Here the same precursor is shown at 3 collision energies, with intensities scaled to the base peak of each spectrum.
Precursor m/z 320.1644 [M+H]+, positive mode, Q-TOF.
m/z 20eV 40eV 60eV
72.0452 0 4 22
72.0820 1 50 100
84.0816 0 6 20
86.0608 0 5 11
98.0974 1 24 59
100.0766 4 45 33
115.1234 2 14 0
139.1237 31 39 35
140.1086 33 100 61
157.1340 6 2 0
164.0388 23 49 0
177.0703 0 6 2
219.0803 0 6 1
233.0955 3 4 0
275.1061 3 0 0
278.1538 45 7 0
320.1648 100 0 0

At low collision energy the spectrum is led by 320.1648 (C13H26N3O4S+); at high energy, 72.0820 (C4H10N+) takes over.
Fragmentation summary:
278.1538 C11H24N3O3S+; 164.0388 C5H10NO3S+; 140.1086 C8H14NO+; 139.1237 C8H15N2+; 115.1234 C6H15N2+; 100.0766 C5H10NO+; 98.0974 C6H12N+; 86.0608 C4H8NO+
Proposed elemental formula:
C13H25N3O4S
Structure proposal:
CC1(C)CN(C(C)=O)CCN1S(=O)(=O)C(C)C(=O)N(C)C
